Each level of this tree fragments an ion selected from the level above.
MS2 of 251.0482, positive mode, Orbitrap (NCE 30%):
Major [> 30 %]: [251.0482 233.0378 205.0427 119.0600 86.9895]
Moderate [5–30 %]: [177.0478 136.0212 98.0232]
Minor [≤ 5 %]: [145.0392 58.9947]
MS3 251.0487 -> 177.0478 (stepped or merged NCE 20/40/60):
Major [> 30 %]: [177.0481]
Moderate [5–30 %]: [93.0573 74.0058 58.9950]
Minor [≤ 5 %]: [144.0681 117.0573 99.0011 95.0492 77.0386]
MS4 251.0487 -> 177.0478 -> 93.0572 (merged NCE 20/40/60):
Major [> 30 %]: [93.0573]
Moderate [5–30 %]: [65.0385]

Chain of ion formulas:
C11H11N2O3S+ -(C2H2O3)-> C9H9N2S+ -(C3H2NS)-> C6H7N+
Question: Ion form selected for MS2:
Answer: [M+H]+
Question: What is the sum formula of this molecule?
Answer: C11H10N2O3S
Question: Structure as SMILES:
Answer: O=C(O)CC1SC(Nc2ccccc2)=NC1=O
